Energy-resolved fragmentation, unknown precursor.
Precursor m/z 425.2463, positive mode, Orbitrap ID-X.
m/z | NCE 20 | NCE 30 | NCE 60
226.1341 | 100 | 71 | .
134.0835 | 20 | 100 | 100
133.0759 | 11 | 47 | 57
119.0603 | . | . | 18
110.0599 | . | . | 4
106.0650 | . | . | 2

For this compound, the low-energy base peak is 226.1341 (C14H16N3+) and the high-energy base peak is 134.0835 (C8H10N2+).
1. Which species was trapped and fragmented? [M+H]+
2. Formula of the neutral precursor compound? C26H28N6
3. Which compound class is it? Organoheterocyclic compounds > Pyridines and derivatives > 2-pyridylmethylamines
4. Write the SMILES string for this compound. c1ccc(CN(CCN(Cc2ccccn2)Cc2ccccn2)Cc2ccccn2)nc1
5. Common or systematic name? TPEN
